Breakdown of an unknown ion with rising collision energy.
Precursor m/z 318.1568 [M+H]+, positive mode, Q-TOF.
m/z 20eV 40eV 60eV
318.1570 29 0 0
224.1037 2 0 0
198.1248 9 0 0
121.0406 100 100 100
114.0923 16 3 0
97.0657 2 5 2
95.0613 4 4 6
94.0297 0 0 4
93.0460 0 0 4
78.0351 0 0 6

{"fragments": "121.0406 C6H5N2O+; 114.0923 C6H12NO+", "formula": "C15H19N5O3", "smiles": "Cc1noc(C(NC(=O)Nc2cccnc2)C2CCOCC2)n1"}
